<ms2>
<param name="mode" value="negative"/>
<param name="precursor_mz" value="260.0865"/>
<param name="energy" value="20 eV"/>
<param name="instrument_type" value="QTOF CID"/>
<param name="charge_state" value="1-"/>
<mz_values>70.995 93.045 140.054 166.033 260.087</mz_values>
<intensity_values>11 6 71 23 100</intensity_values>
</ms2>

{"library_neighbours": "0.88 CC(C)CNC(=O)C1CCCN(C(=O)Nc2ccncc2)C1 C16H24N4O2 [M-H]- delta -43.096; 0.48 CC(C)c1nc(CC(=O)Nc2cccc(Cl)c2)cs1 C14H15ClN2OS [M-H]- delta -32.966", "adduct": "[M-H]-", "candidate_formulas": "C7H14F3N3O4 (+0.5 ppm), C13H15N3OS (+0.7 ppm), C10H13F2N3O3 (+4.9 ppm), C18H12FN (-6.1 ppm), C9H15N3O6 (-8.8 ppm); 23 CHNOPSFCl formulas within 10 ppm", "formula": "C13H15N3OS", "precursor_ion": "C13H14N3OS-", "smiles": "CC(C)c1nc(CC(=O)Nc2cccnc2)cs1"}
